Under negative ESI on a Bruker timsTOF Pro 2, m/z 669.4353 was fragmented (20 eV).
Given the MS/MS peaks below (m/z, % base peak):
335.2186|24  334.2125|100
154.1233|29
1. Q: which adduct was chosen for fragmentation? [2M-H]-
2. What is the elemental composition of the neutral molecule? C18H29N3O3
3. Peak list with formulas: 334.2125 C18H28N3O3-, 154.1233 C9H16NO-
4. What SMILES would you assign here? CCn1nc(C)c(CN(C)C(=O)C2(C(=O)O)C(C)(C)C2(C)C)c1C
